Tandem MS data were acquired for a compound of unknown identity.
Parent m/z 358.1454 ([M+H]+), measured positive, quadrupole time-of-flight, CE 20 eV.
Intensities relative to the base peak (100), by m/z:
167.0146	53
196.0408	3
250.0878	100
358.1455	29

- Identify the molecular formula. C20H20FNO4
- Which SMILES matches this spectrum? Cc1ccc(OC2CCN(C(=O)c3ccc(C(=O)O)cc3F)CC2)cc1
